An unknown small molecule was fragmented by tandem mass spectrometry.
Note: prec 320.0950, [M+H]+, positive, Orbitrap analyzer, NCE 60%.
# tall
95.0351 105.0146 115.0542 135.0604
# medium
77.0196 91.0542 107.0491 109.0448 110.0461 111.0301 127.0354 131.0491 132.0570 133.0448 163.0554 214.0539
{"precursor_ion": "C14H12F2N5O2+", "formula": "C14H11F2N5O2", "rdbe": "11", "smiles": "FC(F)C1Oc2ccccc2CC1c1nc(-c2ncn[nH]2)no1"}
